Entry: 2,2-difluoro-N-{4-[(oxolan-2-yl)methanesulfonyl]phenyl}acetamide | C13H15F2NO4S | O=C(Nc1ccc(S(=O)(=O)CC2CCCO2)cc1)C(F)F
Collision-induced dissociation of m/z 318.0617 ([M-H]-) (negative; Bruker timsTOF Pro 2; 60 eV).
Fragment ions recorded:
strong (>30%): 118.030 169.035
medium (5-30%): 134.025
weak (<5%): 90.035 117.022
CCS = 170.5
